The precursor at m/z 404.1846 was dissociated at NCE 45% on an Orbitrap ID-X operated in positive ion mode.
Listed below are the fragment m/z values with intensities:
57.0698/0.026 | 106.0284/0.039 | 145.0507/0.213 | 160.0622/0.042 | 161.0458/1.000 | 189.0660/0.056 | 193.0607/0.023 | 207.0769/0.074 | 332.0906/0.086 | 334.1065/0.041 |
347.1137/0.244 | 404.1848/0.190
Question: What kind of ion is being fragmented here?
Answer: [M+H]+
Question: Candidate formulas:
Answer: C16H31ClFNO7 (0.0 ppm), C16H27FN5O4P (-2.8 ppm), C21H21N7O2 (+4.1 ppm), C18H31ClN3O3P (-4.5 ppm); 50 CHNOPSFCl formulas within 5 ppm
Question: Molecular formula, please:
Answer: C21H21N7O2
Question: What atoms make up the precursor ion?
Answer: C21H22N7O2+
Question: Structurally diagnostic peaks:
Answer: 57.0698 = butyl cation
Question: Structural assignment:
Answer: CCc1cc(-c2nc(-c3cnc4cnccn34)no2)c2c(CC(C)(C)C)noc2n1
